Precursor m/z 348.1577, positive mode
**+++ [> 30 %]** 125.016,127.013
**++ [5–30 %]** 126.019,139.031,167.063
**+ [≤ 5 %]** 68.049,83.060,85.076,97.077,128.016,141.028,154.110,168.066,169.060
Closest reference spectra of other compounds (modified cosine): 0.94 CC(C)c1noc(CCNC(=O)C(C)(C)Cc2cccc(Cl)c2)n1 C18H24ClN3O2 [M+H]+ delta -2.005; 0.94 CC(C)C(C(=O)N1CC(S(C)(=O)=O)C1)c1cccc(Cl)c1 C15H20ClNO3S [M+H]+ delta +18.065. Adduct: [M+H]+. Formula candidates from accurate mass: C17H22ClN5O (-2.5 ppm), C12H24F3N3O3S (+4.0 ppm), C17H21N3O5 (+6.6 ppm), C12H22ClN7O3 (+9.1 ppm); 57 CHNOPSFCl formulas within 10 ppm. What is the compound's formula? C17H22ClN5O. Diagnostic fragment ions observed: 125.016 = chlorobenzyl. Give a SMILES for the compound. C1C(n2ccnn2)C(N)CN1C(=O)C(C)(C)Cc1cccc(Cl)c1. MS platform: Bruker timsTOF Pro 2. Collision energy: 40 eV. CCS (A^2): 175.3.
